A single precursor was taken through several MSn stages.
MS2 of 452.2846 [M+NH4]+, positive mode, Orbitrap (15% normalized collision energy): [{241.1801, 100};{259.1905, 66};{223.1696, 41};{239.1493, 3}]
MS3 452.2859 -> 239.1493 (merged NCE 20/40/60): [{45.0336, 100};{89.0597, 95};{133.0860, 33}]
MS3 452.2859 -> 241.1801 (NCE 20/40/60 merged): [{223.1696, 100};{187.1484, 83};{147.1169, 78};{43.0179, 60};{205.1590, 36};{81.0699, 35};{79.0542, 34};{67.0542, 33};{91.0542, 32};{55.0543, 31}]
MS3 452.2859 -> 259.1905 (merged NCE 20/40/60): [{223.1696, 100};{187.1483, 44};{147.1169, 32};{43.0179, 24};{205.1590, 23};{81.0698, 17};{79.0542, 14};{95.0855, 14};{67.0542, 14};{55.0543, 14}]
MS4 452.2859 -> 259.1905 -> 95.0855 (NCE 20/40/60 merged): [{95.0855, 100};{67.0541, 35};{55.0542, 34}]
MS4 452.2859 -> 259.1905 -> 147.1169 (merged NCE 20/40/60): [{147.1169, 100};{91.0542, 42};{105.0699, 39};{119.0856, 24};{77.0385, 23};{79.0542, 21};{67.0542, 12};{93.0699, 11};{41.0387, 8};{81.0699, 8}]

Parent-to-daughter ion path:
C21H42NO9+ -(C7H17NO6)-> C14H25O3+
C21H42NO9+ -(C7H15NO5)-> C14H27O4+ -(C7H16O4)-> C7H11+
C21H42NO9+ -(C7H15NO5)-> C14H27O4+ -(C3H12O4)-> C11H15+
What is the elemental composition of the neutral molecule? C21H38O9. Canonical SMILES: C(=O)(O)CCCCCC(CCCCCC(C)=O)OC1OC(COC)C(O)C(O)C1O. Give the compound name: 13-oxo-7-[3,4,5-trihydroxy-6-(methoxymethyl)oxan-2-yl]oxytetradecanoic acid.
